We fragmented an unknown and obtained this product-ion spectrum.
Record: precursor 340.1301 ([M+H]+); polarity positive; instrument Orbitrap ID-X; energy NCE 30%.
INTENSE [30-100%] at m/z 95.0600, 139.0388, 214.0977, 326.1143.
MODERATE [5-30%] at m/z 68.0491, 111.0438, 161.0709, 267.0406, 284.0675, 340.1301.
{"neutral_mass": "339.1219", "precursor_ion": "C18H18N3O4+", "fragments": "326.1143 C17H16N3O4+; 214.0977 C12H12N3O+; 139.0388 C7H7O3+", "formula": "C18H17N3O4", "rdbe": "12", "groups": "ester; methoxy; benzene ring; furan", "smiles": "COC(=O)c1ccc(Cn2nc(C3CC3)n(-c3ccccc3)c2=O)o1"}
